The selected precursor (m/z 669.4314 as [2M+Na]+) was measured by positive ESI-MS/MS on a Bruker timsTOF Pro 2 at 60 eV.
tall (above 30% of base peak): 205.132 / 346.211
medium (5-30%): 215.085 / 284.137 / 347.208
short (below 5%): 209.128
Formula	C17H29N3O3
Smiles	O=C(NC1CCC(O)CC1)N1CCC(N2CCCCC2=O)CC1
